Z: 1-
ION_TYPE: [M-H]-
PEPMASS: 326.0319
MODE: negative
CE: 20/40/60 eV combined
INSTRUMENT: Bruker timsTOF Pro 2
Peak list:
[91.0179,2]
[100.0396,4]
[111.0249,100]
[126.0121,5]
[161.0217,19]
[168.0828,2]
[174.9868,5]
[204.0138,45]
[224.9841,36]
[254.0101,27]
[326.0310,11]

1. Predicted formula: C11H12F3NO5S
2. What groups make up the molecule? carboxylic acid, sulfonamide, benzene ring, aryl fluoride
3. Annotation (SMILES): c1cc(OC(F)F)c(S(=O)(=O)N(C)C(C)C(=O)O)cc1F
